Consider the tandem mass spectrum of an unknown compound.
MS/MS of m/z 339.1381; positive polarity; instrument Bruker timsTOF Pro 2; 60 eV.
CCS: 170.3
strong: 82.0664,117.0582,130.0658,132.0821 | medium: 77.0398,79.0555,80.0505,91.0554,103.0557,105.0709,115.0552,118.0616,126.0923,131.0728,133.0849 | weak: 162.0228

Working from [M+H]+: M = 339.1381 - 1.0073 = 338.1308 Da.
How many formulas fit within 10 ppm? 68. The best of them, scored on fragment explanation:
C14H16F2N6O2 +1.6 ppm, 100%
C11H17F3N6O3 -1.8 ppm, 100%
C16H22N2O4S +2.4 ppm, 100%
C17H15FN6O +5.0 ppm, 100%
In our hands C16H22N2O4S and C14H16F2N6O2 covered the product ions equally; we went with C16H22N2O4S (+2.4 ppm, RDBE 7).
Main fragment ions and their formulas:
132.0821 C9H10N+, loss of C7H13NO4S
130.0658 C9H8N+, loss of C7H15NO4S
126.0923 C7H12NO+, loss of C9H11NO3S
117.0582 C8H7N+, loss of C8H16NO4S
115.0552 C9H7+, loss of C7H16N2O4S
105.0709 C8H9+, loss of C8H14N2O4S
82.0664 C5H8N+, loss of C11H15NO4S
The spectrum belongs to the C16H22N2O4S compound O=C(O)CCC1CCN(S(=O)(=O)N2CCc3ccccc3C2)C1.
